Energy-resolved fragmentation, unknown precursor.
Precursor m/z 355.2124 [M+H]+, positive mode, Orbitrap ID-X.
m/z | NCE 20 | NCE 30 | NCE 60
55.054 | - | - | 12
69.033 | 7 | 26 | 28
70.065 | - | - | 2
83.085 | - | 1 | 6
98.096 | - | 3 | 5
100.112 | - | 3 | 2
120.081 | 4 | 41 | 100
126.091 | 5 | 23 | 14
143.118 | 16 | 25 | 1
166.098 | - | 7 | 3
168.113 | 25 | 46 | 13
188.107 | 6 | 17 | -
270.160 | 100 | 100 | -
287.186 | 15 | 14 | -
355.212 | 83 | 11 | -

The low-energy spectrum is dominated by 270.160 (C16H20N3O+), the high-energy spectrum by 120.081 (C8H10N+).
1. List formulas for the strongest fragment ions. 287.186 C16H23N4O+; 270.160 C16H20N3O+; 188.107 C12H14NO+; 168.113 C8H14N3O+; 120.081 C8H10N+; 69.033 C4H5O+; 55.054 C4H7+
2. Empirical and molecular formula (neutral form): C20H26N4O2
3. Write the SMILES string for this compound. O=C(NC(Cc1ccccc1)c1nnc(N2CCCCCC2)o1)C1CC1
